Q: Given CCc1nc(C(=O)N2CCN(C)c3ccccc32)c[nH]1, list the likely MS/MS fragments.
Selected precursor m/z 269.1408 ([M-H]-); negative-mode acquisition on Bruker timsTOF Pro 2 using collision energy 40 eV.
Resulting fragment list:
High, > 30 %: [92.0506 [C6H6N-] 132.0690 [C8H8N2-] 147.0924 [C9H11N2-]]
Mid, 5–30 %: [94.0548 [C5H6N2-] 95.0615 [C5H7N2-] 117.0465 [C7H5N2-] 122.0491 [C6H6N2O-] 123.0558 [C6H7N2O-] 130.0546 [C8H6N2-] 269.1407 [C15H17N4O-]]
Low, ≤ 5 %: [221.0817 253.1242 [C15H15N3O-]]
Collision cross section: 168.3
